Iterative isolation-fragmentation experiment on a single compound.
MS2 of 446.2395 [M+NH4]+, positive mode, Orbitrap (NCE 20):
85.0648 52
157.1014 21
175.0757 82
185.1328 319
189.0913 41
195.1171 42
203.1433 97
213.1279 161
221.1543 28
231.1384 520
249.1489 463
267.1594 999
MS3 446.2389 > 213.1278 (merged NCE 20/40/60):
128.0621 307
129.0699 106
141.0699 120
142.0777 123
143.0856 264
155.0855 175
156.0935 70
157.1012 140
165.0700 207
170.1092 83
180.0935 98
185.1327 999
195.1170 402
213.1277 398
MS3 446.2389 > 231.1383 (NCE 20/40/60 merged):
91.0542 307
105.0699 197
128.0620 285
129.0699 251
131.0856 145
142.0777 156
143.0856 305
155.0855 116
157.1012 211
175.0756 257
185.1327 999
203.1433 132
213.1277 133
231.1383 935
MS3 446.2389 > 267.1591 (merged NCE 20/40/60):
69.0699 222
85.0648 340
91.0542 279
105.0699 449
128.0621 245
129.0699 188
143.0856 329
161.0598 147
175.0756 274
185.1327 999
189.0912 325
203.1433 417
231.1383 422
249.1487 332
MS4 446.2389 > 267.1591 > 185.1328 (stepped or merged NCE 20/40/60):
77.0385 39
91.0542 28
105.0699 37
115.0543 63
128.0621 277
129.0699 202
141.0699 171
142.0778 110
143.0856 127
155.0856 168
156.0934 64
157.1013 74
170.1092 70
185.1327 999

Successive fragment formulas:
C21H36NO9+ -(C6H19NO8)-> C15H17O+
C21H36NO9+ -(C6H17NO7)-> C15H19O2+
C21H36NO9+ -(C6H13NO5)-> C15H23O4+ -(CH6O4)-> C14H17+
{"formula": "C21H32O9", "class": "Prenol lipids / Terpene lactones", "smiles": "C=C1C(=O)OC2CC(C)=C(C(C)CCCOC3OC(CO)C(O)C(O)C3O)C(O)C12"}
